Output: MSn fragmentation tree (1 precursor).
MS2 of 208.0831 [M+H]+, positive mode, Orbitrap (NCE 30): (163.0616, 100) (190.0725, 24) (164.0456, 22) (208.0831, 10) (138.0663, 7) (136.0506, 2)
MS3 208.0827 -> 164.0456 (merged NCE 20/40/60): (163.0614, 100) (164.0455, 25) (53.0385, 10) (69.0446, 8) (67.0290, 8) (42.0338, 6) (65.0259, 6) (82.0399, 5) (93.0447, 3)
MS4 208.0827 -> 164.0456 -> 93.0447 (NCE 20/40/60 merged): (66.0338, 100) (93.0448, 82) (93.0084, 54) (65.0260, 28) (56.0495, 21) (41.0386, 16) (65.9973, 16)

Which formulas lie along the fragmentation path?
C8H10N5O2+ -(CH4N2)-> C7H6N3O2+ -(C2HNO2)-> C5H5N2+
{"formula": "C8H9N5O2", "smiles": "Cc1nn(C)c(-n2cncn2)c1C(=O)O", "name": "1,3-dimethyl-5-(1H-1,2,4-triazol-1-yl)-1H-pyrazole-4-carboxylic acid"}
